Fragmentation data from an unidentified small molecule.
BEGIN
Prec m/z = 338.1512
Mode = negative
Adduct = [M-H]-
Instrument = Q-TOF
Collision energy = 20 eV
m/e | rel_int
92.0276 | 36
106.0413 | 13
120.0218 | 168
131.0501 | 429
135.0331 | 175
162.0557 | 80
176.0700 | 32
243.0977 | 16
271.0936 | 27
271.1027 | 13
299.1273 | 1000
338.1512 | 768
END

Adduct [M-H]- -> M = 338.1512 + 1.0073 = 339.1585 Da
At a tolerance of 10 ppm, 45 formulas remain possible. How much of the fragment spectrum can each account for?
C19H21N3O3 +0.5 ppm, 99%
C12H21N9OS -1.5 ppm, 98%
C14H22ClN7O +3.1 ppm, 99%
C13H22N7O2P +3.6 ppm, 98%
Coverage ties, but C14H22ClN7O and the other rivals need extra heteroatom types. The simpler C19H21N3O3 is right (+0.5 ppm; RDBE 11).
Formulas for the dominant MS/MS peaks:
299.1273 C16H17N3O3-, loss of C3H3
176.0700 C10H10NO2-, loss of C9H10N2O
162.0557 C9H8NO2-, loss of C10H12N2O
135.0331 C7H5NO2-, loss of C12H15N2O
131.0501 C9H7O-, loss of C10H13N3O2
Answer: N-[2-(1-methyl-1H-pyrazol-5-yl)oxan-4-yl]-4-(prop-2-yn-1-yloxy)benzamide; C19H21N3O3; C#CCOc1ccc(C(=O)NC2CCOC(c3ccnn3C)C2)cc1
The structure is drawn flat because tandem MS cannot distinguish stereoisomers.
